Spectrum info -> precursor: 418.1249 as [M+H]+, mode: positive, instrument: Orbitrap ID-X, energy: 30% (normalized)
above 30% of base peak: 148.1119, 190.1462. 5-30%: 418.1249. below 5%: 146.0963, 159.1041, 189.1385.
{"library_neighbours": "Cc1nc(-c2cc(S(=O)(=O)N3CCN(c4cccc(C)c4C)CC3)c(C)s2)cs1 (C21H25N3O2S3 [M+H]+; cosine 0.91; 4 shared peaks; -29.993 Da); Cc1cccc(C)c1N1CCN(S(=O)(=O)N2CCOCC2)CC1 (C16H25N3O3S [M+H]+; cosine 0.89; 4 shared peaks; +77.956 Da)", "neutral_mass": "417.1181", "candidate_formulas": "C17H19ClF3N5O2 (-0.8 ppm), C20H23N3O3S2 (-1.1 ppm), C14H22F3N3O6S (-1.2 ppm); 94 CHNOPSFCl formulas within 5 ppm", "formula": "C20H23N3O3S2", "precursor_ion": "C20H24N3O3S2+", "smiles": "Cc1ccc(N2CCN(S(=O)(=O)c3cc(-c4cc(C)no4)cs3)CC2)c(C)c1", "name": "1-(2,4-DIMETHYLPHENYL)-4-{[4-(3-METHYL-1,2-OXAZOL-5-YL)THIOPHEN-2-YL]SULFONYL}PIPERAZINE"}
